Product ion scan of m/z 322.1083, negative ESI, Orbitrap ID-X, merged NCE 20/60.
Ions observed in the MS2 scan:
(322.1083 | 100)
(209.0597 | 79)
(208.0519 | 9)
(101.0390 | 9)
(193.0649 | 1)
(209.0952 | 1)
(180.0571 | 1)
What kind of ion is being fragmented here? [M-H]-
Monoisotopic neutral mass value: 323.1158
Formula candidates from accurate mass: C19H17NO4 (-0.6 ppm), C11H21N3O6S (+1.5 ppm), C14H20F3NO2S (-3.4 ppm), C14H17F4NO3 (+3.5 ppm), C10H16F3N7S (+4.9 ppm); 29 CHNOPSFCl formulas within 5 ppm
What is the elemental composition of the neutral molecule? C19H17NO4
Which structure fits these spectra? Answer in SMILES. O=C(c1c(-c2ccccc2)oc2ccc(O)cc12)N1CCOCC1
